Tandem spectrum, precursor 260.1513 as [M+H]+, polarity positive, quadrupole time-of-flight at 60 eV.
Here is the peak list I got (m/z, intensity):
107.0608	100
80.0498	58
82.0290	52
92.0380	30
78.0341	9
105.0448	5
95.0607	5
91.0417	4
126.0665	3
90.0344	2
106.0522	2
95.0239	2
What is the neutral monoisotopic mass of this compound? 259.1433
Possible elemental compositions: C13H17N5O (+2.8 ppm), C12H22ClN3O (-4.3 ppm), C13H25NS2 (+4.6 ppm), C12H21NO5 (+7.9 ppm); 8 CHNOPSFCl formulas within 10 ppm
Proposed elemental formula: C13H17N5O
Precursor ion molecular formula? C13H18N5O+
Assign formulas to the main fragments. 126.0665 C5H8N3O+; 107.0608 C6H7N2+; 105.0448 C6H5N2+; 95.0607 C5H7N2+; 92.0380 C5H4N2+; 91.0417 C6H5N+; 80.0498 C5H6N+; 78.0341 C5H4N+
Annotated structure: CCOc1cc(N(C)Cc2ccc(N)nc2)ncn1
